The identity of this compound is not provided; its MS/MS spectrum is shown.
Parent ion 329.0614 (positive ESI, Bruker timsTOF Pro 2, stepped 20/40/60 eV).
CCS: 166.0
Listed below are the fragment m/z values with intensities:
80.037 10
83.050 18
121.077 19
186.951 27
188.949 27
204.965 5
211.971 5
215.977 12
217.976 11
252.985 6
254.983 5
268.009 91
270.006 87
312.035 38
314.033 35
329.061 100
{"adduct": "[M+H]+", "precursor_ion": "C12H18BrN4O2+", "fragments": "312.035 C12H15BrN3O2+, 268.009 C10H11BrN3O+, 186.951 C5H4BrN2O+", "formula": "C12H17BrN4O2", "rdbe": "6", "smiles": "COc1nc(N2CCC(CC(N)=O)CC2)ncc1Br", "name": "2-[1-(5-bromo-4-methoxypyrimidin-2-yl)piperidin-4-yl]acetamide"}
